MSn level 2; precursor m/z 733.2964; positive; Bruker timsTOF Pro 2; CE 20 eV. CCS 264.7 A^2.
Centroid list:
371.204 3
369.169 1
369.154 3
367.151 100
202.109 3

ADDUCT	[2M+H]+
FORMULA	C18H18N6O3
SMILES	CC(NC(=O)c1ccco1)C(=O)Nc1cccc(-c2nnnn2C2CC2)c1
